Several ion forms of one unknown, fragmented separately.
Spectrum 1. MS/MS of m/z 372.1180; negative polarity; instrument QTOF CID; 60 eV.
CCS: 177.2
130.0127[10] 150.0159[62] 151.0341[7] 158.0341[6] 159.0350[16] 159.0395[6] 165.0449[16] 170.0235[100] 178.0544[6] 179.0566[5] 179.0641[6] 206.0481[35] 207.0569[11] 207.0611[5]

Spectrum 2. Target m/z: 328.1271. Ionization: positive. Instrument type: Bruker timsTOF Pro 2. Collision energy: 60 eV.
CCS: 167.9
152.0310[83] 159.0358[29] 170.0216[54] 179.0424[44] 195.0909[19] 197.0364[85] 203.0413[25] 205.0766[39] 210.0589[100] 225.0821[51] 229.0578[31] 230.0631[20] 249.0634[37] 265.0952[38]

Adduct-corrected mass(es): 327.1198 from 372.1180 as [M+HCOO]-; 327.1198 from 328.1271 as [M+H]+.
{"formula": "C15H16F3N3O2", "fragments": "from the [M+H]+ precursor, 265.0952 C14H12F3N2+, 249.0634 C13H8F3N2+, 197.0364 C11H5N2O2+, 170.0216 C8H3F3N+, 152.0310 C8H4F2N+", "smiles": "N#Cc1ccc(N2CCCC(O)(CC(N)=O)C2)c(C(F)(F)F)c1"}
